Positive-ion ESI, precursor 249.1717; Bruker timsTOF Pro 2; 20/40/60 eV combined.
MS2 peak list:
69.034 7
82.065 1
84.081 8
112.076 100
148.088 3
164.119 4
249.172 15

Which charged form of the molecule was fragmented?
[M+H]+
So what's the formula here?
C13H20N4O
Proposed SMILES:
c1(C)ncc(C)nc1N(C)CCN1CCCC1=O
Compound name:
1-{2-[(3,6-dimethylpyrazin-2-yl)(methyl)amino]ethyl}pyrrolidin-2-one
